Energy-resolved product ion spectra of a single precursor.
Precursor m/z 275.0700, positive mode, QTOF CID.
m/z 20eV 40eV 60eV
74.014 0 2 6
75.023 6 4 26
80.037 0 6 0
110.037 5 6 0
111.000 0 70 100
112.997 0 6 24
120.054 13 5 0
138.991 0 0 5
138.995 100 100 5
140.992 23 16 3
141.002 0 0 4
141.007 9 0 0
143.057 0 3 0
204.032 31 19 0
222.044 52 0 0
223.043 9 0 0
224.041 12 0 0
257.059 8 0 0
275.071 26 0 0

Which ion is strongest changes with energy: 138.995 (C7H4ClO+) at the low end, 111.000 (C6H4Cl+) at the high end.
Question: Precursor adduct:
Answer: [M+H]+
Question: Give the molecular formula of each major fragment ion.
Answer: 222.044 C10H9ClN3O+, 204.032 C10H7ClN3+, 138.995 C7H4ClO+, 120.054 C6H6N3+, 111.000 C6H4Cl+, 75.023 C6H3+
Question: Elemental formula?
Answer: C13H11ClN4O
Question: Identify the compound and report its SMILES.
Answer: N#CCCn1ccc(NC(=O)c2ccc(Cl)cc2)n1
